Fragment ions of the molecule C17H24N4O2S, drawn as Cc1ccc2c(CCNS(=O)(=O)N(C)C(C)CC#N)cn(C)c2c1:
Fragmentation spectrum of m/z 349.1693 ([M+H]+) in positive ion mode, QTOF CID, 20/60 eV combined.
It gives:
124.051 100
146.071 30
165.069 36 C5H13N2O2S+
181.103 44
349.170 72 C17H25N4O2S+
Ion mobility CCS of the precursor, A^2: 186.6
